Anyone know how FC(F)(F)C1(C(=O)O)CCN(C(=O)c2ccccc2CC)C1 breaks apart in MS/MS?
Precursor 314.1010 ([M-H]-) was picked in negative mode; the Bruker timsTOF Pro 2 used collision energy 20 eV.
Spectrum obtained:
98.041 ... 0.220; 148.078 ... 0.105; 158.062 ... 0.845; 210.092 ... 1.000; 211.101 ... 0.034;
230.098 ... 0.187; 250.105 ... 0.242; 270.112 ... 0.565
CCS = 178.8
